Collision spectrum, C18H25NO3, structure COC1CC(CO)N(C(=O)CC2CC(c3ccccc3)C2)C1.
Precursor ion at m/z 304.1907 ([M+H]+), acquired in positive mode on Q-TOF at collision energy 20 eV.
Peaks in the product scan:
mz <- c(82.0654, 100.0760, 114.0918, 132.1024, 173.0969, 286.1801, 304.1913)
intensity <- c(3, 3, 20, 100, 2, 12, 70)
